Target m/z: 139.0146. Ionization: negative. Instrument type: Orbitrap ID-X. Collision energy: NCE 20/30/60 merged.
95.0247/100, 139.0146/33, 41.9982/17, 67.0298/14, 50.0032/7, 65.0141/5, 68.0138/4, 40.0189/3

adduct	[M-H]-
neutral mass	140.0222
formula	C5H4N2O3
fragments	95.0247 C4H3N2O-; 67.0298 C3H3N2-; 65.0141 C3HN2-; 41.9982 CNO-
rdbe	5
smiles	O=C(O)c1c[nH]c(=O)cn1
